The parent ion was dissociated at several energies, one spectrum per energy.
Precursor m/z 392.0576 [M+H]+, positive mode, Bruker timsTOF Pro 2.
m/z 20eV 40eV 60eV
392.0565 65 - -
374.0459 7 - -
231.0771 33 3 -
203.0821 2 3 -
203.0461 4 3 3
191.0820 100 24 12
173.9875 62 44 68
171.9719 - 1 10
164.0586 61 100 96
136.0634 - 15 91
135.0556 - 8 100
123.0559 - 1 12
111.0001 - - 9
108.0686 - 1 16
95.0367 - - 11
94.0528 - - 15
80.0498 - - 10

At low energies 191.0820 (C10H11N2O2+) dominates the spectrum; 135.0556 (C7H7N2O+) does so at high energies.
Can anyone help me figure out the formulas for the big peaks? 231.0771 C12H11N2O3+, 191.0820 C10H11N2O2+, 173.9875 C7H6Cl2N+, 135.0556 C7H7N2O+, 123.0559 C6H7N2O+, 108.0686 C6H8N2+, 94.0528 C5H6N2+
Candidate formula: C18H15Cl2N3O3
Canonical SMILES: O=C1COc2cc(NC3CCN(c4ccc(Cl)cc4Cl)C3=O)ccc2N1
